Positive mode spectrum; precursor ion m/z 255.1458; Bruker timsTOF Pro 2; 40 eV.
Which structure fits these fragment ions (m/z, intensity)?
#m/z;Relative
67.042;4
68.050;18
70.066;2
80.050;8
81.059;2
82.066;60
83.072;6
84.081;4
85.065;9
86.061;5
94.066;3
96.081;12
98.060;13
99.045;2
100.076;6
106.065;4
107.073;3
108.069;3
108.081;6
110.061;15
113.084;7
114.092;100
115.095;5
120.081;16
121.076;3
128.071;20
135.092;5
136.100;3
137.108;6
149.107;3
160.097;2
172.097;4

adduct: [M+H]+
formula: C11H18N4O3
smiles: COCC1(C(=O)O)CCCN1Cc1cn(C)nn1
